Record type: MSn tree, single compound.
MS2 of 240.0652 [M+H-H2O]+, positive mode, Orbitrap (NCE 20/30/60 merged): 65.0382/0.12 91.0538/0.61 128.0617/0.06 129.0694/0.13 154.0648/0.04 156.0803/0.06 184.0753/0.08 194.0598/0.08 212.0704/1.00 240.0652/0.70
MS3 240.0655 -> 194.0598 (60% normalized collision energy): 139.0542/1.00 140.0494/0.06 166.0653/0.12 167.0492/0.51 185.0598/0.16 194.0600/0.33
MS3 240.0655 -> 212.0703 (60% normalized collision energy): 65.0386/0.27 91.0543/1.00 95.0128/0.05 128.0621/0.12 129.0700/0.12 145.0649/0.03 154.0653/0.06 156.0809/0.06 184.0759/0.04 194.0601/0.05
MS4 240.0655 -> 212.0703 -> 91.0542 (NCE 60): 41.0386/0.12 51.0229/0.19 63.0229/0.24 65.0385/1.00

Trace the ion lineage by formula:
C14H10NO3+ -(CH2O2)-> C13H8NO+
C14H10NO3+ -(CO)-> C13H10NO2+ -(C6H3NO2)-> C7H7+
Question: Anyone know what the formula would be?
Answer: C14H11NO4
Question: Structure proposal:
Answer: o1ccc(CN2C(=O)Cc3ccccc32)c1C(=O)O
Question: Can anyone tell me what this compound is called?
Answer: 3-[(2-oxo-2,3-dihydro-1H-indol-1-yl)methyl]furan-2-carboxylic acid
